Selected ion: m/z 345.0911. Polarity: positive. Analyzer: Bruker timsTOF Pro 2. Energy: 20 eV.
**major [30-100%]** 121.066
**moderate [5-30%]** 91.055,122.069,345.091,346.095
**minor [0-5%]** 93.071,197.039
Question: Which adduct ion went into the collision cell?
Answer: [M+H]+
Question: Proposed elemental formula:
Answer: C17H16N2O4S
Question: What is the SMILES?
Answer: COc1ccccc1Cc1nc(-c2ccc(S(C)(=O)=O)cc2)no1
